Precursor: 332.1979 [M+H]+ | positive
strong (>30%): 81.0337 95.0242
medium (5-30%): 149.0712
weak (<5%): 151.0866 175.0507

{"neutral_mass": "331.1896", "candidate_formulas": "C11H25N9OS (+1.0 ppm), C18H25N3O3 (+3.1 ppm), C13H26ClN7O (+5.7 ppm), C13H25F4N3O2 (+7.0 ppm); 24 CHNOPSFCl formulas within 10 ppm", "formula": "C18H25N3O3", "fragments": "151.0866 C8H11N2O+, 149.0712 C8H9N2O+, 95.0242 C4H3N2O+, 81.0337 C5H5O+", "smiles": "CC(C)(C)n1cc(C(=O)N(Cc2ccco2)CC2CCCO2)cn1", "instrument": "Bruker timsTOF Pro 2", "collision_energy": "40 eV", "ccs": "182.8"}
